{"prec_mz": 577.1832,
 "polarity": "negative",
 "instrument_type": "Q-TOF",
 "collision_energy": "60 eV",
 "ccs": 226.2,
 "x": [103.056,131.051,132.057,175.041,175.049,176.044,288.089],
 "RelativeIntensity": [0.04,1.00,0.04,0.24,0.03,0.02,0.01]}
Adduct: [2M-H]-
Formula: C15H15NO5
Fragments: 131.051 C9H7O-, 103.056 C8H7-
Smiles: Cc1c(C(=O)N2CCOCC2C(=O)O)oc2ccccc12
